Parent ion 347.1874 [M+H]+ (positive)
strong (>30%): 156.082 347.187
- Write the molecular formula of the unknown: C21H22N4O
- What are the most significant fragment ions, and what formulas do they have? 156.082 C11H10N+
- Structure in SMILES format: Cc1ccc2cc(CNC3CCN(C(=O)c4cccnc4)C3)ccc2n1
- MS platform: Bruker timsTOF Pro 2
- Collision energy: 20 eV
- CCS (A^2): 175.8
